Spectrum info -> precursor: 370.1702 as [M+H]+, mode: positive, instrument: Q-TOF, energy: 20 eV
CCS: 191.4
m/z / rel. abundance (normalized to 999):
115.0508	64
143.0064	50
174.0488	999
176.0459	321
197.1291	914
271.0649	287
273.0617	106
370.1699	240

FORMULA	C18H25ClFN3O2
SMILES	CN(Cc1c(F)cccc1Cl)C(=O)NCCC(=O)NC1CCCCC1
